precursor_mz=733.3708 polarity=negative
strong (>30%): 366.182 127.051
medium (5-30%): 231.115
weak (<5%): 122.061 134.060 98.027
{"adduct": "[2M-H]-", "neutral_mass": "367.1896", "formula": "C21H25N3O3", "smiles": "Cc1cc(C)c(CNC(=O)C2CC(=O)N(CCc3ccccc3)C2)c(=O)[nH]1", "instrument": "Bruker timsTOF Pro 2", "collision_energy": "40 eV", "ccs": "261.1"}
